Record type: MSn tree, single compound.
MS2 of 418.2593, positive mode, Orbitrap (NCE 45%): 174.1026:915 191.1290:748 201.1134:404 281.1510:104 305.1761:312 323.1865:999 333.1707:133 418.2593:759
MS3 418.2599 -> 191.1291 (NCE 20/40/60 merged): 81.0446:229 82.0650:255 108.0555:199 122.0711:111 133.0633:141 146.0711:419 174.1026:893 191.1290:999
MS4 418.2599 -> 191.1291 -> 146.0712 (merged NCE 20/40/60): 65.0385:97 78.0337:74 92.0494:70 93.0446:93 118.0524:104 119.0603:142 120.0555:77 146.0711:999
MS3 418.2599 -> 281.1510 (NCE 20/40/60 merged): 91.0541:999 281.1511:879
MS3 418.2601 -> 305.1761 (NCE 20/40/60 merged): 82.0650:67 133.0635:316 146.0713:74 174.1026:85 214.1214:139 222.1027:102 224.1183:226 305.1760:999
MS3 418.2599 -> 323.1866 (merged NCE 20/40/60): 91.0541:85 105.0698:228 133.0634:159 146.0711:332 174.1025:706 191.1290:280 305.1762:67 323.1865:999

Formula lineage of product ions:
C25H32N5O+ -(C15H17NO)-> C10H15N4+ -(C2H7N)-> C8H8N3+
C25H32N5O+ -(C8H13N2)-> C17H19N3O+
C25H32N5O+ -(C6H11NO)-> C19H21N4+
C25H32N5O+ -(C6H9N)-> C19H23N4O+
Adduct: [M+H]+
Formula: C25H31N5O
Smiles: O=C(CCc1ccccc1)N1CCCC2(C1)Nc1cccnc1N=C2NC1CCCC1
